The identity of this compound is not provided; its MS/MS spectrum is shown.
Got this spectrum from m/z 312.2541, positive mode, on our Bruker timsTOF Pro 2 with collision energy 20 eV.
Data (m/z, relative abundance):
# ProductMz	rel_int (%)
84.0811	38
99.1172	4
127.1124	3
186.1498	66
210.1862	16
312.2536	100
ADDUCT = [M+H]+
FORMULA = C18H33NO3
SMILES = CCCC(CCC)C(=O)N1CCC(OCC2CCCO2)CC1
NAME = 1-{4-[(oxolan-2-yl)methoxy]piperidin-1-yl}-2-propylpentan-1-one
